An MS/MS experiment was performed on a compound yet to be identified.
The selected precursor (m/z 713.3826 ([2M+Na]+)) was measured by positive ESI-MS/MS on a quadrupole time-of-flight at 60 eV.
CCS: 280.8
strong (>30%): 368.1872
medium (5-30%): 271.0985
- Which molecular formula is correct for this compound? C18H24FN5O
- What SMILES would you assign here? C(C)N(C(=O)c1nc(C)n(-c2ccc(F)cc2)n1)C1CCN(C)CC1
